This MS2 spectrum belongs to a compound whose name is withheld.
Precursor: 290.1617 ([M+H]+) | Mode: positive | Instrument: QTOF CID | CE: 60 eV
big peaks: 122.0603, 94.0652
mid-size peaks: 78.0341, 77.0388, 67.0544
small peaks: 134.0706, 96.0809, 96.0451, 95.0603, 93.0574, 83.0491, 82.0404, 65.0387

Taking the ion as [M+H]+, the neutral mass is 290.1617 - 1.0073 = 289.1544 Da.
Elemental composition C14H19N5O2 (+1.9 ppm, RDBE 8), picked from 12 formulas within 10 ppm.
Diagnostic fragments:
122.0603 C7H8NO+, loss of C7H12N4O
94.0652 C6H8N+, loss of C8H12N4O2
78.0341 C5H4N+, loss of C9H16N4O2
77.0388 C6H5+, loss of C8H15N5O2
67.0544 C5H7+, loss of C9H13N5O2
Candidate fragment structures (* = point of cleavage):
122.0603 *C(=O)c1ccc(C)n1C
94.0652 *c1ccc(C)n1C
The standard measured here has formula C14H19N5O2 and structure Cc1ccc(C(=O)NCC2CCOC2c2ncn[nH]2)n1C.
